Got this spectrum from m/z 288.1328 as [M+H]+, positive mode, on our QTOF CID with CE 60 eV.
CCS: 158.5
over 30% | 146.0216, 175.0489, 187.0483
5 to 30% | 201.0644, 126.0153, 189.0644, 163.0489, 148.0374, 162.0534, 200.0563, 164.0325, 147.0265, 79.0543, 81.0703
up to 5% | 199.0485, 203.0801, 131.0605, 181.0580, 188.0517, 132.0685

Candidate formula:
C13H16F3N3O
Key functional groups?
amide; pyridine; piperidine; trifluoromethyl
Proposed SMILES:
CC1CCC(C(N)=O)CN1c1cc(C(F)(F)F)ccn1
Identity:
6-methyl-1-[4-(trifluoromethyl)pyridin-2-yl]piperidine-3-carboxamide
